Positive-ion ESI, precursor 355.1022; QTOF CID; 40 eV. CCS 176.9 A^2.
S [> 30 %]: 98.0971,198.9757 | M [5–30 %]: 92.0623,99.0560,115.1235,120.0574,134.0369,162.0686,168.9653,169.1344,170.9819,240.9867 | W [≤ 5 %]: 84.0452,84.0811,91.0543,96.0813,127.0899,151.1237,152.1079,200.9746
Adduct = [M+H]+
Neutral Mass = 354.0943
Formula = C16H23BrN2O2
Precursor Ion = C16H24BrN2O2+
Fragments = 240.9867 C10H10BrO2+; 198.9757 C8H8BrO+; 170.9819 C7H8Br+; 169.1344 C9H17N2O+; 168.9653 C7H6Br+; 162.0686 C10H10O2+; 120.0574 C8H8O+; 98.0971 C6H12N+
Name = 1-(4-amino-2-methylpiperidin-1-yl)-3-(2-bromo-4-methylphenoxy)propan-1-one
Smiles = C(=O)(CCOc1ccc(C)cc1Br)N1CCC(N)CC1C
